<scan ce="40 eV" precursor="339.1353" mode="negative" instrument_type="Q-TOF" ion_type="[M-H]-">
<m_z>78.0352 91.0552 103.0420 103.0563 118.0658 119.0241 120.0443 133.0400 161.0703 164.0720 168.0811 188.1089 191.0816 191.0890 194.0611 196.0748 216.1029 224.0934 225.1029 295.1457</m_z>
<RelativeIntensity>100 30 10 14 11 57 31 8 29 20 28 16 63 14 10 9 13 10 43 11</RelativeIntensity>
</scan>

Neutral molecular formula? C19H20N2O4
Structure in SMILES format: O=C(O)c1ccc(C(=O)N(CCc2ccccc2)C2CCOC2)cn1
